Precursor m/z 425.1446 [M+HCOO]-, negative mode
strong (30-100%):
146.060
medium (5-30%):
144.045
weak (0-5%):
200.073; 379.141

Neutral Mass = 380.1460
Formula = C18H19F3N4O2
Fragments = 146.060 C9H8NO-, 144.045 C9H6NO-
Smiles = O=C1CCc2ccccc2N1CCC(=O)NCc1cn(C)nc1C(F)(F)F
Instrument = Bruker timsTOF Pro 2
Collision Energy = 40 eV
Ccs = 197.9
